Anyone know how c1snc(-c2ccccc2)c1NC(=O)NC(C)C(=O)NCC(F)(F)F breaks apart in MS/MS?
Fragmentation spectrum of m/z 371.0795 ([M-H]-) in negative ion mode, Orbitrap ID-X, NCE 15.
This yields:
Tall, >30%: 169.059,195.039
Short, <5%: 175.033,371.080
